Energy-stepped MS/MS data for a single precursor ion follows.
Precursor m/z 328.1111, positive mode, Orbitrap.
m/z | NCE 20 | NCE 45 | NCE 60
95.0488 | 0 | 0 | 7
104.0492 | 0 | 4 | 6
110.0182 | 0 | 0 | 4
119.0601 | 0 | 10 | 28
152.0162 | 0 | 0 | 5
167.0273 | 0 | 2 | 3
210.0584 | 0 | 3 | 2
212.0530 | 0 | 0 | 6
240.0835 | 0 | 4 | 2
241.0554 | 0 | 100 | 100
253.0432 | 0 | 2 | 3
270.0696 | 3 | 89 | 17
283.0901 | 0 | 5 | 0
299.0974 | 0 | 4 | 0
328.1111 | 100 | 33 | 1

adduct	[M+H]+
formula	C17H17N3O2S
smiles	CC1(C)Cc2c(sc3nc(-c4ccccc4)n(N)c(=O)c23)CO1
